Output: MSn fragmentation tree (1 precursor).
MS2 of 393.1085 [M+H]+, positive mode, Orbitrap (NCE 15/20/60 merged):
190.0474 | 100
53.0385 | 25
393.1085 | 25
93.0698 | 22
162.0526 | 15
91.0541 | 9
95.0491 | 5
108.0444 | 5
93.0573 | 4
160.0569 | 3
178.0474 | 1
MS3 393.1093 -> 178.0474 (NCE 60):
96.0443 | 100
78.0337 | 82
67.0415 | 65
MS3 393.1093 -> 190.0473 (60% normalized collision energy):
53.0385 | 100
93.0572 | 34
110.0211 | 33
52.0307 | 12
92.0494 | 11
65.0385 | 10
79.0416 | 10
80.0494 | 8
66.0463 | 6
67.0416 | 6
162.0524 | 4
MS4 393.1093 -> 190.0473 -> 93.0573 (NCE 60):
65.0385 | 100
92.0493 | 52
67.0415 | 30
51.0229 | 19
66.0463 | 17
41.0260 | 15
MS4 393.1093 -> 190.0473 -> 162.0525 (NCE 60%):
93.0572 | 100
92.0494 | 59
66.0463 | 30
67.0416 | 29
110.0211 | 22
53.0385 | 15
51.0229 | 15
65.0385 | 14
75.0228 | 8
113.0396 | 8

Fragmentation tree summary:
C16H20F3N2O4S+ -(C9H13NO3S)-> C7H7F3NO+
C16H20F3N2O4S+ -(C8H13NO3S)-> C8H7F3NO+ -(C2F3O)-> C6H7N+
C16H20F3N2O4S+ -(C8H13NO3S)-> C8H7F3NO+ -(CO)-> C7H7F3N+
formula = C16H19F3N2O4S
smiles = C(F)(F)(F)COc1ccc(CNC(=O)C2CC23CCS(=O)(=O)CC3)cn1
